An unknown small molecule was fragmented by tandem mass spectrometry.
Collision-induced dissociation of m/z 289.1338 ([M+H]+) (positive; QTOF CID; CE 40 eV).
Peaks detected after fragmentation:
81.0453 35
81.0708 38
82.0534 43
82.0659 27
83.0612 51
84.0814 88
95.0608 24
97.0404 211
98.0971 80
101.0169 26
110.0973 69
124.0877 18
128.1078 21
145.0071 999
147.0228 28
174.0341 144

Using [M+H]+, the arithmetic 289.1338 - 1.0073 gives 288.1265 Da for M.
Elemental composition C11H20N4O3S (+3.2 ppm, RDBE 4), picked from 27 formulas within 10 ppm.
Which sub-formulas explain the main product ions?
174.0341 C5H8N3O2S+, loss of C6H13NO
145.0071 C4H5N2O2S+, loss of C7H16N2O
110.0973 C7H12N+, loss of C4H9N3O3S
98.0971 C6H12N+, loss of C5H9N3O3S
84.0814 C5H10N+, loss of C6H11N3O3S
Structural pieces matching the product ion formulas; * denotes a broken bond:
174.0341 *CNS(=O)(=O)c1ccnn1C
145.0071 *S(=O)(=O)c1ccnn1C
84.0814 *CNCC(*)(C)C
All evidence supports C11H20N4O3S with the connectivity Cn1nccc1S(=O)(=O)NCC1CNCC(C)(C)O1.
